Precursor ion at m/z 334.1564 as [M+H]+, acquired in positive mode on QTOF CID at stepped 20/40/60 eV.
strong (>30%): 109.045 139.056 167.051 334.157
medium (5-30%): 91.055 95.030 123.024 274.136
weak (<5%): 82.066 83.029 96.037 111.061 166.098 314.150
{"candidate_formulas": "C9H22ClF2N7O2 (-0.1 ppm), C17H20FN3O3 (+0.8 ppm), C12H21ClFN7O (+3.3 ppm); 46 CHNOPSFCl formulas within 10 ppm", "formula": "C17H20FN3O3", "fragments": "167.051 C9H8FO2+, 139.056 C8H8FO+, 109.045 C7H6F+", "smiles": "COC(=O)C(c1ccc(F)cc1)N1CCC(c2nc(C)no2)CC1"}
